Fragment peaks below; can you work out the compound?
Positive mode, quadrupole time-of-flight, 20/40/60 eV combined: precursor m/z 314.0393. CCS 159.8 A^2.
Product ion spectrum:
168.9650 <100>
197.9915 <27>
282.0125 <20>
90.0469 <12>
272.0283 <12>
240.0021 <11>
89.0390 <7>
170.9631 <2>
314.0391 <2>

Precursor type [M+H]+; M(neutral) = 314.0393 - 1.0073 = 313.0320 Da.
Allowing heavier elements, C13H16BrNO3 fits at +2.1 ppm (RDBE 6).
Diagnostic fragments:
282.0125 C12H13BrNO2+, loss of methanol (CH4O)
272.0283 C11H15BrNO2+, loss of ketene (C2H2O)
240.0021 C10H11BrNO+, loss of C3H6O2 (methyl acetate or propionic acid)
197.9915 C8H9BrN+, loss of C5H8O3
168.9650 C7H6Br+, loss of C6H11NO3
90.0469 C7H6+, loss of C6H11BrNO3
89.0390 C7H5+, loss of C6H12BrNO3
Parts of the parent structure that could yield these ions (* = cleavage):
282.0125 *C(=O)CCN(Cc1cccc(Br)c1)C(C)=O
272.0283 *N(CCC(=O)OC)Cc1cccc(Br)c1
240.0021 *CN(Cc1cccc(Br)c1)C(C)=O
197.9915 *CN(*)Cc1cccc(Br)c1
These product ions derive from COC(=O)CCN(Cc1cccc(Br)c1)C(C)=O, molecular formula C13H16BrNO3.
